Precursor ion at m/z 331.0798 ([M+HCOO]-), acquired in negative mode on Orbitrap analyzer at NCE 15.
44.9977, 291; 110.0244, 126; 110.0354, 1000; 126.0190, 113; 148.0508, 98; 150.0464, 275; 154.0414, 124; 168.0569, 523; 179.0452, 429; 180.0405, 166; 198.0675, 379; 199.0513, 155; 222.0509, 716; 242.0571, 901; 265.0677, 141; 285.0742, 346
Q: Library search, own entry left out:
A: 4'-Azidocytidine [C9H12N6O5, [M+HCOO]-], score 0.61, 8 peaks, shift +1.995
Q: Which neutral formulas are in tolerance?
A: C20H14S (-0.1 ppm), C11H18Cl2F2N2 (+0.3 ppm), C9H11FN6O4 (-3.4 ppm), C10H23O3PS2 (-3.6 ppm), C10H20FO4PS (+4.2 ppm); 23 CHNOPSFCl formulas within 5 ppm
Q: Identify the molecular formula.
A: C9H11FN6O4
Q: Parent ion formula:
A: C10H12FN6O6-
Q: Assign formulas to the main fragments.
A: 285.0742 C9H10FN6O4-, 242.0571 C9H9FN3O4-, 222.0509 C9H8N3O4-, 199.0513 C8H8FN2O3-, 198.0675 C8H9FN3O2-, 180.0405 C7H6N3O3-, 150.0464 C7H5FN3-, 110.0354 C4H4N3O-
Q: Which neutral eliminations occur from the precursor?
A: CH2O2 (formic acid from the adduct) to 285.0742
Q: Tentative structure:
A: [N-]=[N+]=NC1(CO)OC(n2ccc(N)nc2=O)C(F)C1O
Q: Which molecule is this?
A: Azvudine
